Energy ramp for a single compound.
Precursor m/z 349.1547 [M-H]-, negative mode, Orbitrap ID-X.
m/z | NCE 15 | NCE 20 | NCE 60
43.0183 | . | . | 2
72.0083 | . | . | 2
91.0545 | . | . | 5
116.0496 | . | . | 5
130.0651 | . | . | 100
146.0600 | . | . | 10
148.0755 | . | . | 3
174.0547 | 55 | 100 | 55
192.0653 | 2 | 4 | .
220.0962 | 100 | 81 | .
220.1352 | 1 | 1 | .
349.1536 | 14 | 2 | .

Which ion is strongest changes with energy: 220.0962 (C12H14NO3-) at the low end, 130.0651 (C9H8N-) at the high end.
Assign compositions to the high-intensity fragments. 220.0962 C12H14NO3-, 174.0547 C10H8NO2-, 146.0600 C9H8NO-, 130.0651 C9H8N-. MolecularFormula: C21H22N2O3. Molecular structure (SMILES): CCOC(=O)C(Cc1c[nH]c2ccccc12)NC(=O)c1ccc(C)cc1.
